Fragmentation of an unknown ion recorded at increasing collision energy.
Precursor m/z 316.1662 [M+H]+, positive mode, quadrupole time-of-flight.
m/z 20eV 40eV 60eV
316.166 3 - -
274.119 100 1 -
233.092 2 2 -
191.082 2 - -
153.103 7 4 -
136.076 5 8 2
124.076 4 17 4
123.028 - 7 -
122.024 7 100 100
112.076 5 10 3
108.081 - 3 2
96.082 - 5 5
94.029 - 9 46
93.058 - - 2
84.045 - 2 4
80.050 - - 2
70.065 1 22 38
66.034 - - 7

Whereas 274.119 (C14H16N3O3+) is the most intense fragment under gentle conditions, 122.024 (C6H4NO2+) prevails under harsh ones.
Q: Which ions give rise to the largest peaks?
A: 274.119 C14H16N3O3+, 124.076 C7H10NO+, 122.024 C6H4NO2+, 112.076 C6H10NO+, 94.029 C5H4NO+, 70.065 C4H8N+
Q: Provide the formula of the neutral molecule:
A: C17H21N3O3
Q: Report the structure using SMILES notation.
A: c1c(C)noc1C1CCCN1C(=O)c1ccc(OC(C)C)nc1
